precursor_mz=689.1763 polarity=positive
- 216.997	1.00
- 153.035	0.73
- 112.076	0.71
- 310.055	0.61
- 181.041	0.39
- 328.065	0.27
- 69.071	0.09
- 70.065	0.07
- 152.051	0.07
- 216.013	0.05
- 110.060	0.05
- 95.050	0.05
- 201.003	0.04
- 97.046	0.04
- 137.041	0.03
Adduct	[2M+H]+
Formula	C14H17FN2O5S
Precursor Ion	C28H35F2N4O10S2+
Fragments	216.997 C8H6FO4S+; 153.035 C8H6FO2+; 112.076 C6H10NO+
Smiles	Cc1cc(S(=O)(=O)NCC2(CC(N)=O)CC2)cc(C(=O)O)c1F
Instrument	Bruker timsTOF Pro 2
Collision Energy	60 eV
Ccs	243.8
